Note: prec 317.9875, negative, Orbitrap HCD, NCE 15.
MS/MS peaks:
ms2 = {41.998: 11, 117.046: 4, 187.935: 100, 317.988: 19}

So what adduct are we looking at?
[M-H]-
Molecule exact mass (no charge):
318.9956
State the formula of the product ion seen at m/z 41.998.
CNO-
Identify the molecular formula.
C13H10BrN3O2
Structure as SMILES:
O=C(NCc1[nH]nc2ccccc12)c1ccc(Br)o1
Best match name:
5-BROMO-N-[(1H-INDAZOL-3-YL)METHYL]FURAN-2-CARBOXAMIDE
